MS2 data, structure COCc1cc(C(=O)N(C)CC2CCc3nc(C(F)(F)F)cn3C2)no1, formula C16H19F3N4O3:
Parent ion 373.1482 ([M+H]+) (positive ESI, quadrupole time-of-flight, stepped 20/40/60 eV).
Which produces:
Big peaks (over 30%): [373.1491]
Mid-size peaks (5 to 30%): [150.0402,183.0734,189.0640,201.0635,203.0795]
Small peaks (up to 5%): [84.0810,140.0346,149.0324,163.0667,168.0497,169.0573,175.0476,181.0574,187.0479,353.1415]
Ion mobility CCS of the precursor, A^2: 177.4
